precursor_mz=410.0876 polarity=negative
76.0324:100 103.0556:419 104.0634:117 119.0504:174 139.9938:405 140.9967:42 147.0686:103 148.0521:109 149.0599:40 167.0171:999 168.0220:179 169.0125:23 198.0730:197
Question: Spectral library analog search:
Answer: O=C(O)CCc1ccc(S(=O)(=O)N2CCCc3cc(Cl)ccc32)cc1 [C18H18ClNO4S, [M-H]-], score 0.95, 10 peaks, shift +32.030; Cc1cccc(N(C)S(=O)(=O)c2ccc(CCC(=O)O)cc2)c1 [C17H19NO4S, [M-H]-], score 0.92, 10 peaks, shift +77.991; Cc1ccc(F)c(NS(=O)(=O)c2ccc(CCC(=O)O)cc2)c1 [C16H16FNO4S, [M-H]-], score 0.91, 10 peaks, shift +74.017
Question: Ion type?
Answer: [M-H]-
Question: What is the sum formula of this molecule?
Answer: C19H19F2NO5S
Question: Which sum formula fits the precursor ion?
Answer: C19H18F2NO5S-
Question: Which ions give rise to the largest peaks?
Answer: 167.0171 C8H7O2S-; 139.9938 C6H4O2S-; 119.0504 C8H7O-; 104.0634 C8H8-; 103.0556 C8H7-
Question: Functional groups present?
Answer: carboxylic acid; aniline nitrogen; sulfonamide; benzene ring
Question: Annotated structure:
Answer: O=C(O)CCc1ccc(S(=O)(=O)N2CCCc3cc(OC(F)F)ccc32)cc1
Question: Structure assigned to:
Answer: 3-(4-{[6-(difluoromethoxy)-1,2,3,4-tetrahydroquinolin-1-yl]sulfonyl}phenyl)propanoic acid
Question: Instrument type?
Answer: Bruker timsTOF Pro 2
Question: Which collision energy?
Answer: 60 eV
Question: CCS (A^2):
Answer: 178.0
